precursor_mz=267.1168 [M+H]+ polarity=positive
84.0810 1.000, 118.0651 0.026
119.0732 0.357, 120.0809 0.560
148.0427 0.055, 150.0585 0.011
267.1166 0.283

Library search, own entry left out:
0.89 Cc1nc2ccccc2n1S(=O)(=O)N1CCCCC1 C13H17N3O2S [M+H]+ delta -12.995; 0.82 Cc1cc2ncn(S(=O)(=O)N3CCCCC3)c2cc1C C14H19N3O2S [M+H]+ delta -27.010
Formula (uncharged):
C13H18N2O2S
Can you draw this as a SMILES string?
c1cccc2c1CCN2S(=O)(=O)C1CCCNC1
Which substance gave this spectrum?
1-(piperidine-3-sulfonyl)-2,3-dihydro-1H-indole
Which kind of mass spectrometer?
Bruker timsTOF Pro 2
Energy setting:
20 eV
CCS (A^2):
159.2
